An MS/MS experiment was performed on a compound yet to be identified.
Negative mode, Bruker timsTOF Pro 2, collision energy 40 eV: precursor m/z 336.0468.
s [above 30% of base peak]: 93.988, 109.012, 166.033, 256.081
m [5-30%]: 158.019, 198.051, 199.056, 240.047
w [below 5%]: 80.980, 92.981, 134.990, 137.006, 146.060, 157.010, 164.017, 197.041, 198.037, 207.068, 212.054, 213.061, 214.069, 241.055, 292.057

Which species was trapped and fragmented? [M-H]-. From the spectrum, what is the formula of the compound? C16H16ClNO3S. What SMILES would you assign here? CN(Cc1ccc(C(=O)O)cc1)C(=O)CCc1ccc(Cl)s1.
